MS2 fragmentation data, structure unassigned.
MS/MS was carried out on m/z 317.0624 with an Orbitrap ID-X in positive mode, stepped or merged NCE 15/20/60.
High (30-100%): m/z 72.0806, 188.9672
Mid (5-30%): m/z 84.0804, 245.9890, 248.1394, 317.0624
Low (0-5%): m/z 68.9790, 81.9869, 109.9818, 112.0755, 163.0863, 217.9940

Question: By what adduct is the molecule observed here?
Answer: [M+H]+
Question: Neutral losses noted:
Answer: C4H9N (pyrrolidine) to 245.9890
Question: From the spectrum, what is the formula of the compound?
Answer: C12H16N2O4S2
Question: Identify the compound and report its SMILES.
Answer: CS(=O)(=O)c1cc(C(=O)NCC(=O)N2CCCC2)cs1
